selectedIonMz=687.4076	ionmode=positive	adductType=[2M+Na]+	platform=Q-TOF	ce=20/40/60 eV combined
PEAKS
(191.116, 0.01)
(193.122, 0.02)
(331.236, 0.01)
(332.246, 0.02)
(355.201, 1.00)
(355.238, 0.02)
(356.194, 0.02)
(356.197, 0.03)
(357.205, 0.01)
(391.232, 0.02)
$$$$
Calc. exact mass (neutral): 332.2100. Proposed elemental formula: C19H28N2O3. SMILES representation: CC(C)C(NC1CCOCC1)C(=O)Nc1ccc2c(c1)CCCO2.
